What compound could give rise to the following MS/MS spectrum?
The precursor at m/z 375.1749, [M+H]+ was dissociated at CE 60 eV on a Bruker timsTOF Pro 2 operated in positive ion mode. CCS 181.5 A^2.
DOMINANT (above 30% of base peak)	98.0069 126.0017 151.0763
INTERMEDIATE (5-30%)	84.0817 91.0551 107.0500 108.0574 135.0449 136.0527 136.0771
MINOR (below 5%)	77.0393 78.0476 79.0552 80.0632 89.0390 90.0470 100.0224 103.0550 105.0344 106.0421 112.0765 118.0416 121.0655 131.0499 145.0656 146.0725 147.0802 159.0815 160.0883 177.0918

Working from [M+H]+: M = 375.1749 - 1.0073 = 374.1676 Da.
The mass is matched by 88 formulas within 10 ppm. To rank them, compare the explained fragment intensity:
C17H27FN2O4S +0.2 ppm, 100%
C13H26N8OS2 +1.4 ppm, 100%
C20H26N2O3S +3.2 ppm, 100%
C18H23FN6S -3.4 ppm, 77%
NOTE: C20H26N2O3S and C13H26N8OS2 tie on coverage -> reporting C20H26N2O3S (+3.2 ppm, RDBE 9)
Diagnostic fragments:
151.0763 C9H11O2+, loss of C11H16N2OS
136.0771 C8H10NO+, loss of C12H17NO2S
136.0527 C8H8O2+, loss of C12H19N2OS
135.0449 C8H7O2+, loss of C12H20N2OS
126.0017 C5H4NOS+, loss of C15H23NO2
108.0574 C7H8O+, loss of C13H19N2O2S
107.0500 C7H7O+, loss of C13H20N2O2S; hydroxybenzyl
98.0069 C4H4NS+, loss of C16H23NO3
91.0551 C7H7+, loss of C13H20N2O3S; benzyl/tropylium
Cleavage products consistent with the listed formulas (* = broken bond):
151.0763 *Cc1ccc(OC)c(OC)c1
136.0771 *CCC1CCCCN1C(*)=O
136.0527 *c1ccc(OC)c(OC)c1
135.0449 *c1ccc(OC)c(OC)c1
Formula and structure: C20H26N2O3S; COc1ccc(CCC2CCCCN2C(=O)c2cnc(C)s2)cc1OC
